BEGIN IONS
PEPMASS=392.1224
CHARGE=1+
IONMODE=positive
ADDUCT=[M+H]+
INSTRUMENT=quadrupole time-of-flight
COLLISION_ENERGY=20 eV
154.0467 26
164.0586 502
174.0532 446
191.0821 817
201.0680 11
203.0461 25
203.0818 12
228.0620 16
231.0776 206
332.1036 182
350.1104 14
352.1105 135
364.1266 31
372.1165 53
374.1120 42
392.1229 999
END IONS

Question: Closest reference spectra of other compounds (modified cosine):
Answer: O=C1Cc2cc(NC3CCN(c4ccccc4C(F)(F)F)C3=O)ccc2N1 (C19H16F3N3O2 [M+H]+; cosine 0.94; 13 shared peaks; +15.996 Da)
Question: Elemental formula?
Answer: C19H16F3N3O3
Question: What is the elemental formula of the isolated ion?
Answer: C19H17F3N3O3+
Question: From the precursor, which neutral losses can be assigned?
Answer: H2O (water) to 374.1120; FH (hydrogen fluoride) to 372.1165; CO (carbon monoxide) to 364.1266
Question: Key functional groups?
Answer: lactam; aniline nitrogen; benzene ring; trifluoromethyl
Question: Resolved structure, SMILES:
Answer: O=C1COc2cc(NC3CCN(c4ccccc4C(F)(F)F)C3=O)ccc2N1
